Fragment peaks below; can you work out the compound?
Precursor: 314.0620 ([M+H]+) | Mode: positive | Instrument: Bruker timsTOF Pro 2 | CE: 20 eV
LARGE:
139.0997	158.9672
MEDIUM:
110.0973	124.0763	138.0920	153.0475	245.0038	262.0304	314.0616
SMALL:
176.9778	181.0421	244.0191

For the [M+H]+ case the neutral comes to 314.0620 - 1.0073 = 313.0547 Da.
Formula: C14H16ClNO3S, +2.5 ppm, RDBE 7 (one of 68 candidates at 10 ppm).
Assigned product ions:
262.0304 C10H13ClNO3S+, loss of C4H4
245.0038 C10H10ClO3S+, loss of C4H7N
244.0191 C10H11ClNO2S+, loss of C4H6O
176.9778 C6H6ClO2S+, loss of C8H11NO
158.9672 C6H4ClOS+, loss of C8H13NO2
139.0997 C8H13NO+, loss of C6H4ClO2S
138.0920 C8H12NO+, loss of C6H5ClO2S
124.0763 C7H10NO+, loss of C7H7ClO2S
110.0973 C7H12N+, loss of C7H5ClO3S
Observed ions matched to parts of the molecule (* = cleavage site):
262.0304 *NC(=O)C(C)(C)S(=O)(=O)c1ccc(Cl)cc1
245.0038 *C(=O)C(C)(C)S(=O)(=O)c1ccc(Cl)cc1
176.9778 *S(=O)(=O)c1ccc(Cl)cc1
139.0997 *C(C)(C)C(=O)NC(C)C#C
Formula C14H16ClNO3S - structure C#CC(C)NC(=O)C(C)(C)S(=O)(=O)c1ccc(Cl)cc1.
